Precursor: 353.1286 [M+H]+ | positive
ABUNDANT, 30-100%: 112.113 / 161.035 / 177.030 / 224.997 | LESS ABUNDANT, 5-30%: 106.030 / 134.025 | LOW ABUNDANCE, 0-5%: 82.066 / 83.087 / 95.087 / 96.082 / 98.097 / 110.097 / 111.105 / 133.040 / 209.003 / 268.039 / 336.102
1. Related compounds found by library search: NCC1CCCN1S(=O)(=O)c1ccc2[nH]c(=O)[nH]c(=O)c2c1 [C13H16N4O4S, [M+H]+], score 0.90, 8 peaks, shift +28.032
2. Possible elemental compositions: C15H20N4O4S (+2.3 ppm), C16H13FN8O (+4.8 ppm), C14H25Cl2F3O2 (+8.4 ppm), C11H13F5N8 (+8.5 ppm), C12H21F5N2O2S (-8.7 ppm); 90 CHNOPSFCl formulas within 10 ppm
3. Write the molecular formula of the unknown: C15H20N4O4S
4. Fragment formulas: 224.997 C8H5N2O4S+; 161.035 C8H5N2O2+; 112.113 C7H14N+
5. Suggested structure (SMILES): CC1CCCN(S(=O)(=O)c2ccc3[nH]c(=O)[nH]c(=O)c3c2)C1CN
6. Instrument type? Bruker timsTOF Pro 2
7. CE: 40 eV
8. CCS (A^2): 200.2
